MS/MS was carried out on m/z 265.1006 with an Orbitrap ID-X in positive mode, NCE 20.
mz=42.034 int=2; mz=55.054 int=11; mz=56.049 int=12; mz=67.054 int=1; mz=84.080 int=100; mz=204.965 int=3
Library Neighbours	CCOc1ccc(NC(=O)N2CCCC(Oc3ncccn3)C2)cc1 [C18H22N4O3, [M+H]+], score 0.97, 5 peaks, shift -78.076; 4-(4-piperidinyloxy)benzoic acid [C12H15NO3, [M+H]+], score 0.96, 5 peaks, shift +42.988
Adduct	[M+H]+
Formula	C13H16N2O2S
Precursor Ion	C13H17N2O2S+
Fragments	84.080 C5H10N+, 56.049 C3H6N+, 55.054 C4H7+
Rdbe	7
Smiles	COc1ccc2nc(OC3CCNCC3)sc2c1
